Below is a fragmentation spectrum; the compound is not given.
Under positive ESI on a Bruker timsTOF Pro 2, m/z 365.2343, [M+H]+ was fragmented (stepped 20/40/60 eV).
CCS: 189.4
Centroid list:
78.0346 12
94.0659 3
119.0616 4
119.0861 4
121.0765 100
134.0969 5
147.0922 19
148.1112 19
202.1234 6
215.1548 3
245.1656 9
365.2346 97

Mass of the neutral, [M+H]+ basis: 365.2343 - 1.0073 = 364.2270 Da
Exam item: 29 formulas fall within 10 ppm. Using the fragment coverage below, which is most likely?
C19H29FN4O2 -1.2 ppm, 90%
C22H28N4O +2.0 ppm, 88%
C20H33N2O2P -2.6 ppm, 88%
C21H33ClN2O -3.1 ppm, 88%
Candidate C22H28N4O preferred (+2.0 ppm, RDBE 11); candidates such as C19H29FN4O2 achieve the same coverage only with more heteroatom kinds.
So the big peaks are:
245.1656 C15H21N2O+, loss of C7H8N2
148.1112 C10H14N+, loss of C12H15N3O
147.0922 C9H11N2+, loss of C13H18N2O
121.0765 C7H9N2+, loss of C15H20N2O
78.0346 C5H4N+, loss of C17H25N3O
Conclusion: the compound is Cc1cc(C)c(N2CCC(N3CCN(c4ccccn4)CC3)C2=O)c(C)c1, formula C22H28N4O.
